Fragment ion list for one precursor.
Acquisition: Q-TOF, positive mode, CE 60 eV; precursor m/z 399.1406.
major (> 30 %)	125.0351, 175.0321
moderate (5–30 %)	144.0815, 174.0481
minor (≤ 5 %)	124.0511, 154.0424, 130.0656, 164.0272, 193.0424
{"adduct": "[M+H]+", "formula": "C18H21ClF2N4O2", "smiles": "FC(F)Oc1cc(C(=O)N2CCCN(c3cccc(Cl)c3C)CC2)nn1C"}
